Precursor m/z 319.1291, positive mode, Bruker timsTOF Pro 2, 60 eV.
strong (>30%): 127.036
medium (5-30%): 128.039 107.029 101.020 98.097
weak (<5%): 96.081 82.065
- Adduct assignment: [M+H]+
- Exact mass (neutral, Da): 318.1214
- Precursor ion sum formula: C14H21F2N2O2S+
- Major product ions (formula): 127.036 C7H5F2+, 107.029 C7H4F+, 98.097 C6H12N+
- Formula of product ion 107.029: C7H4F+
- what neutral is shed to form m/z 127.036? C7H16N2O2S
- Which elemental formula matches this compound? C14H20F2N2O2S
- Equivalents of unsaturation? 5
- What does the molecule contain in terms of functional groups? secondary amine; sulfonamide; benzene ring; piperidine; aryl fluoride
- SMILES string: c1c(F)ccc(CNC2CCN(S(C)(=O)=O)CC2C)c1F
- Known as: N-[(2,4-difluorophenyl)methyl]-1-methanesulfonyl-3-methylpiperidin-4-amine
